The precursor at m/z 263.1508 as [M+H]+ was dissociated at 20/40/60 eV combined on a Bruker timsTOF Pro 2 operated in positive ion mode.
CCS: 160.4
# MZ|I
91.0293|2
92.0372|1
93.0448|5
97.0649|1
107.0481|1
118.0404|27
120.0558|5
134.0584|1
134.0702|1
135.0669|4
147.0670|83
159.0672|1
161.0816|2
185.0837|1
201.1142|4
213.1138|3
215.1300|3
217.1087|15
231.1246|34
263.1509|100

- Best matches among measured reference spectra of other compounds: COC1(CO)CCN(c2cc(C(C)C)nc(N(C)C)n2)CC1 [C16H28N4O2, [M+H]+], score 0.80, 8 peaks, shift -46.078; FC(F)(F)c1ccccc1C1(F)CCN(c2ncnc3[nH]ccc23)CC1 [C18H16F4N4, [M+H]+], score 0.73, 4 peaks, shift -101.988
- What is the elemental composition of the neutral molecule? C13H18N4O2
- Which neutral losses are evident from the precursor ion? CH4O (methanol) to 231.1246
- Structural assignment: COC1(CO)CCN(c2ncnc3[nH]ccc23)CC1
